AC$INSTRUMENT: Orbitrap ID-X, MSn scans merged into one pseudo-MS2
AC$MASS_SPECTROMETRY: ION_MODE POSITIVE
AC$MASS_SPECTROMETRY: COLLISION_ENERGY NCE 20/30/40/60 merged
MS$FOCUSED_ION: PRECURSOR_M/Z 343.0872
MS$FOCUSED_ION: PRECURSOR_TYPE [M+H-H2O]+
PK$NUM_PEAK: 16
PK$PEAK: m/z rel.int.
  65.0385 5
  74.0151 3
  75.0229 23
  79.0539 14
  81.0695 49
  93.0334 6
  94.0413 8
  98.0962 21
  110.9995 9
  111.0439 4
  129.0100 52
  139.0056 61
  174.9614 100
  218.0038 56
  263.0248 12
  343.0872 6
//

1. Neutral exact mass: 360.0911
2. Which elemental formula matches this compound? C15H21ClN2O4S
3. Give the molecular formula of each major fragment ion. 218.0038 C8H9ClNO2S+, 174.9614 C6H4ClO2S+, 81.0695 C6H9+
4. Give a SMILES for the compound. CC(NS(=O)(=O)c1ccc(Cl)cc1)C(=O)NCC1(O)CCCC1
